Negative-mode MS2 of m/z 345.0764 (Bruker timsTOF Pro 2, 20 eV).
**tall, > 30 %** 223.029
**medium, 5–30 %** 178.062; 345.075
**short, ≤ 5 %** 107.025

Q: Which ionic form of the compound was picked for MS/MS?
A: [M-H]-
Q: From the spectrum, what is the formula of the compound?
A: C16H15ClN4O3
Q: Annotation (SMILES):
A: CCn1cc(C#N)c(=O)n(CC(=O)Nc2ccc(C)cc2Cl)c1=O
Q: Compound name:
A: N-(2-chloro-4-methylphenyl)-2-(5-cyano-3-ethyl-2,6-dioxo-1,2,3,6-tetrahydropyrimidin-1-yl)acetamide
